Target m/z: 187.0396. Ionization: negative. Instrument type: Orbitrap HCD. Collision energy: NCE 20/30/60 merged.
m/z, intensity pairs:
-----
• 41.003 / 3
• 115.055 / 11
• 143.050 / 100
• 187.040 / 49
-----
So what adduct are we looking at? [M-H]-. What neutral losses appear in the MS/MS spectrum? CO2 (carbon dioxide) to 143.050. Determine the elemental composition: C11H8O3. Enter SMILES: O=C(O)c1ccc2ccccc2c1O. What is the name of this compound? 1-Hydroxy-2-naphthoic acid.
